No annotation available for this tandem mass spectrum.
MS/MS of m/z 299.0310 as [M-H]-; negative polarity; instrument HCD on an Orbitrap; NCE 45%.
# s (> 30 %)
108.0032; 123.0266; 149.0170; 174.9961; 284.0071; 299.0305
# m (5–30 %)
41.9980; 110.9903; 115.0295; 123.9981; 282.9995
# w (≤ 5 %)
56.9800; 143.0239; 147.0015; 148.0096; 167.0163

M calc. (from [M-H]-): 299.0310 + 1.0073 = 300.0383 Da
The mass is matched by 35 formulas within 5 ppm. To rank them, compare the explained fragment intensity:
C15H12N2OS2 -2.8 ppm, 99%
C7H14ClFN6S2 -3.7 ppm, 78%
C9H11F3N2O4S -3.0 ppm, 77%
Alternative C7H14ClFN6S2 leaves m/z 41.9980 unexplained; C15H12N2OS2 annotates it as CNO-.
C15H12N2OS2 was retained as the molecular formula: -2.8 ppm, RDBE 11, best fragment agreement.
The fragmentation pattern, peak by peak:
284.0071 C14H8N2OS2-, loss of a methyl radical (CH3)
282.9995 C14H7N2OS2-, loss of CH4
174.9961 C8H3N2OS-, loss of C7H8S
149.0170 C7H5N2S-, loss of C8H6OS
123.0266 C7H7S-, loss of C8H4N2OS
108.0032 C6H4S-, loss of C9H7N2OS
41.9980 CNO-, loss of C14H11NS2; cyanate
Give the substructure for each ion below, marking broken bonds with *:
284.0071 *Sc1cccc(C(=O)Nc2ccc3scnc3c2)c1
282.9995 *Sc1cccc(C(=O)Nc2ccc3scnc3c2)c1
174.9961 *C(=O)Nc1ccc2scnc2c1
149.0170 *Nc1ccc2scnc2c1
ID: CSc1cccc(C(=O)Nc2ccc3scnc3c2)c1  FORMULA: C15H12N2OS2
